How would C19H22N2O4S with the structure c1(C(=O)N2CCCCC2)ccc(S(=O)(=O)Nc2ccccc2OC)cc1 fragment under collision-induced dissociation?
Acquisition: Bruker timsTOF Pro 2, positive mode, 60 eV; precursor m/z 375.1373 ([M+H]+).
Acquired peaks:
| m/z (Th) | Abundance |
| :--- | :--- |
| 76.031 | 121 |
| 80.050 | 280 |
| 104.026 | 999 |
| 108.045 | 899 |
| 123.069 | 191 |
| 161.120 | 191 |
| 183.068 | 59 |
| 189.115 | 581 |
